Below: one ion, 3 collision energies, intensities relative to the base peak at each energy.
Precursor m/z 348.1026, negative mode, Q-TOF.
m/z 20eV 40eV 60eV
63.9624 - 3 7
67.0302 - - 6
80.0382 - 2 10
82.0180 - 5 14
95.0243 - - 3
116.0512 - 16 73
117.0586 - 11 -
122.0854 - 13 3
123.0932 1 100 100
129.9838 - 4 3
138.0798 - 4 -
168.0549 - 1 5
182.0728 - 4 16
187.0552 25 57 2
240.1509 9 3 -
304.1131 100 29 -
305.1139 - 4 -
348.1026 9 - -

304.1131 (C15H18N3O2S-) is most intense at low collision energy but is overtaken by 123.0932 (C7H11N2-) at high collision energy.
1. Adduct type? [M-H]-
2. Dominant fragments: 304.1131 C15H18N3O2S-, 123.0932 C7H11N2-, 122.0854 C7H10N2-, 117.0586 C8H7N-, 116.0512 C8H6N-, 80.0382 C4H4N2-
3. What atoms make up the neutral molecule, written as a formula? C16H19N3O4S
4. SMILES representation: CC(C)Cn1cnc(S(=O)(=O)N2CCc3cccc(C(=O)O)c32)c1
